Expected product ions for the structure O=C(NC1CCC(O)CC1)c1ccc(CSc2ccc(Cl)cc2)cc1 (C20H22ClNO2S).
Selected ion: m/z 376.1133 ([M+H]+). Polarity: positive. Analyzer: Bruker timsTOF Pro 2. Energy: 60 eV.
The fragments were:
118.042:999 90.046:673[C7H6+] 135.068:409[C8H9NO+] 91.054:252[C7H7+] 106.065:210[C7H8N+] 92.062:206[C7H8+] 81.070:161[C6H9+] 89.038:125[C7H5+]
Collision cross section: 196.0
